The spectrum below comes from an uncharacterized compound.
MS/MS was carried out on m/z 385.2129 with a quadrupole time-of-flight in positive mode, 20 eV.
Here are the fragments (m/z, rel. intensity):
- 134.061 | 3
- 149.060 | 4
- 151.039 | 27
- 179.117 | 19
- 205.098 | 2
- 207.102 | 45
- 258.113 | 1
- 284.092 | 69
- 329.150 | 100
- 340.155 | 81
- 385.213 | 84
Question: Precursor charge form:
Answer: [M+H]+
Question: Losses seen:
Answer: C2H7N (dimethylamine or ethylamine) to 340.155, C4H8 (butene) to 329.150
Question: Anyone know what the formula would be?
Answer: C22H28N2O4
Question: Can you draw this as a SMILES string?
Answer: CCNC(=O)c1ccc(C)c(NC(=O)c2ccc(OC)cc2OCC(C)C)c1
Question: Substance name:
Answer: N-ethyl-3-[4-methoxy-2-(2-methylpropoxy)benzamido]-4-methylbenzamide
